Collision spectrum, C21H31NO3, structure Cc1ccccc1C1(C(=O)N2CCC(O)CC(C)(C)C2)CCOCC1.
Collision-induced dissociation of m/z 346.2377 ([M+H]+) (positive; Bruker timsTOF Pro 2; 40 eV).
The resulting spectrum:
strong (>30%): 105.071 119.086 131.086 145.102 157.102 175.113
medium (5-30%): 83.050 91.055 117.071 126.128 129.071 142.079 144.139 147.082
weak (<5%): 119.050 346.236
